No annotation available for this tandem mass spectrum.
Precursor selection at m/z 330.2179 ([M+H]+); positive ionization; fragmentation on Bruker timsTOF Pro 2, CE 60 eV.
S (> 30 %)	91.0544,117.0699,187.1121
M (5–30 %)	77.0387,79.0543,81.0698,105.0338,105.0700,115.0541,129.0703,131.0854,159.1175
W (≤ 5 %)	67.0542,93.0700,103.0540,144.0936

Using [M+H]+, the arithmetic 330.2179 - 1.0073 gives 329.2106 Da for M.
19 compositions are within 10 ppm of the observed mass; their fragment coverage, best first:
C19H27N3O2 +0.9 ppm, 100%
C12H24FN9O +5.6 ppm, 94%
C15H23N9 +9.1 ppm, 94%
C14H28ClN7 +3.5 ppm, 76%
C19H27N3O2 accounts for the largest share of fragment intensity and is selected (+0.9 ppm, RDBE 8).
Assign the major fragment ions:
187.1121 C13H15O+, loss of C6H13N3O
117.0699 C9H9+, loss of C10H19N3O2
105.0700 C8H9+, loss of C11H19N3O2
105.0338 C7H5O+, loss of C12H23N3O; benzoyl
91.0544 C7H7+, loss of C12H21N3O2; benzyl/tropylium
Substructures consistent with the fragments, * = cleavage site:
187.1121 *C(=O)c1ccc(C2CCCCC2)cc1
105.0338 *C(=O)c1ccc(*)cc1
Top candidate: 4-(4-cyclohexylbenzamido)piperidine-1-carboxamide, C19H27N3O2, SMILES NC(=O)N1CCC(NC(=O)c2ccc(C3CCCCC3)cc2)CC1
